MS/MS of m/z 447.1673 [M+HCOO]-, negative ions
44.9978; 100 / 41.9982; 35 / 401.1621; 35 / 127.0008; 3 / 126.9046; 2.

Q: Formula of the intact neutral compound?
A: C23H22N4O3
Q: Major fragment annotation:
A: 401.1621 C23H21N4O3-, 41.9982 CNO-
Q: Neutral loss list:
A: CH2O2 (formic acid from the adduct) to 401.1621
Q: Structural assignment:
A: NC(=O)c1cc(C(=O)N2CCOC3(CCc4ccccc43)C2)nn1-c1ccccc1
Q: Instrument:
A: Orbitrap ID-X
Q: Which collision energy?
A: NCE 20%
